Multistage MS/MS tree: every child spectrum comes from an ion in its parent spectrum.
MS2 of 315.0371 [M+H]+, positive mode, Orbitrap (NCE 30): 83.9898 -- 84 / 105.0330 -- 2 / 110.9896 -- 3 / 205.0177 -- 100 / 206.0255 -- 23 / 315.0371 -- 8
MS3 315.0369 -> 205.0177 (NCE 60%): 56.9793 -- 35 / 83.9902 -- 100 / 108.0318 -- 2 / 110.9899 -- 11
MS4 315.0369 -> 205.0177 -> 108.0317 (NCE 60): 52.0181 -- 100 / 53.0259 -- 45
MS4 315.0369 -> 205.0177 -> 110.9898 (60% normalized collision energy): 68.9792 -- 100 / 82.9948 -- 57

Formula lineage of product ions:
C14H11N4OS2+ -(C6H6S)-> C8H5N4OS+
1. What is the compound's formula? C14H10N4OS2
2. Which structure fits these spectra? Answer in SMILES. c1ccc(SCc2nnc3sc(-c4ccco4)nn23)cc1
